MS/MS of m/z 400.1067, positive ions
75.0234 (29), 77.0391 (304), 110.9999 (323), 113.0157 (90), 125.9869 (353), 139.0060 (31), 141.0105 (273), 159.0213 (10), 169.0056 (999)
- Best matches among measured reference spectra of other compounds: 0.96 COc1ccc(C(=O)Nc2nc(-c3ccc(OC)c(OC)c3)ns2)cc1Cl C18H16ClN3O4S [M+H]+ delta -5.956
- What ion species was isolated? [M+H]+
- Provide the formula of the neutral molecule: C20H18ClN3O4
- Formula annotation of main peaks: 169.0056 C8H6ClO2+, 141.0105 C7H6ClO+, 113.0157 C6H6Cl+, 110.9999 C6H4Cl+, 77.0391 C6H5+
- Class-specific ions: 77.0391 = phenyl
- IHD? 13
- What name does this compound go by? 4-(3-chloro-4-methoxybenzoyl)-3-(3-phenyl-1,2,4-oxadiazol-5-yl)morpholine
- Structure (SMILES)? COc1ccc(C(=O)N2CCOCC2c2nc(-c3ccccc3)no2)cc1Cl
- Instrument: Bruker timsTOF Pro 2
- Collision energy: 60 eV
- Collision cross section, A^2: 196.8
